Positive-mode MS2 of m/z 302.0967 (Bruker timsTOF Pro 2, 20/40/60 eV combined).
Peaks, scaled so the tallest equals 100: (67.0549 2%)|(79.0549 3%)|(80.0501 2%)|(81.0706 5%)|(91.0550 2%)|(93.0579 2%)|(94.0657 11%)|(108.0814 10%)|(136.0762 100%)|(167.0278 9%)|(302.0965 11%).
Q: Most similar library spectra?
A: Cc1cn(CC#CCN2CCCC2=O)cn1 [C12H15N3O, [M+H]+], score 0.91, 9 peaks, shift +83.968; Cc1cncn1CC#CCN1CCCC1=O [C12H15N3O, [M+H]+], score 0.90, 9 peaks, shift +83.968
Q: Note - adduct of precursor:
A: [M+H]+
Q: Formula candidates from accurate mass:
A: C7H17ClFN7OS (+2.1 ppm), C13H20NO3PS (-2.4 ppm), C15H15N3O2S (+3.1 ppm), C10H15F4N3OS (+7.4 ppm), C10H13F2N7S (-9.0 ppm); 45 CHNOPSFCl formulas within 10 ppm
Q: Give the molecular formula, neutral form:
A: C15H15N3O2S
Q: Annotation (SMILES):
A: Cc1csc2c(=O)n(Cc3nc4c(o3)CCCC4)cnc12
